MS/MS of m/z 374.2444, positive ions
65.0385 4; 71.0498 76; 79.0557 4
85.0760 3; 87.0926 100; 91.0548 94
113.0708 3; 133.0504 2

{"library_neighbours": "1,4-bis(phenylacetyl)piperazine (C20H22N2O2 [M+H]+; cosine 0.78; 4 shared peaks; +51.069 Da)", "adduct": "[M+H]+", "formula": "C21H31N3O3", "precursor_ion": "C21H32N3O3+", "fragments": "91.0548 C7H7+; 87.0926 C4H11N2+; 71.0498 C4H7O+", "smiles": "CCCC(Cc1ccccc1)NC(=O)N1CCN(C(=O)C2CCCO2)CC1", "instrument": "Bruker timsTOF Pro 2", "collision_energy": "60 eV", "ccs": "189.1"}
